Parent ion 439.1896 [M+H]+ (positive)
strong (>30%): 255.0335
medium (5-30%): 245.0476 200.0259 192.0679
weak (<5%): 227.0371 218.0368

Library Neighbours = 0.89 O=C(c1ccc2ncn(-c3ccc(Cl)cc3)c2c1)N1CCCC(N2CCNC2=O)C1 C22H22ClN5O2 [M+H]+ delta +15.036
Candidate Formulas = C24H27ClN4O2 (+0.2 ppm), C25H22N6O2 (+4.3 ppm), C30H22N4 (-4.8 ppm); 99 CHNOPSFCl formulas within 5 ppm
Formula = C24H27ClN4O2
Fragments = 192.0679 C13H8N2+
Smiles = O=C(c1ccc2ncn(-c3ccc(Cl)cc3)c2c1)N1CCCN(CC2CCCO2)CC1
Instrument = Orbitrap ID-X
Collision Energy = 60% (normalized)
